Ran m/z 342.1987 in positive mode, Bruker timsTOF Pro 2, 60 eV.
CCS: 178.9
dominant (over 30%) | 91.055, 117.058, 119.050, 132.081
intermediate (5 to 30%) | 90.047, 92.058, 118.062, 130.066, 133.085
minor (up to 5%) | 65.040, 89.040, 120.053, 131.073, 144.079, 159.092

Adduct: [M+H]+
Fragments: 119.050 C8H7O+
Formula: C20H24FN3O
Smiles: CN(C)C(=O)c1cccc(CN2CCC(F)(c3ccccn3)CC2)c1
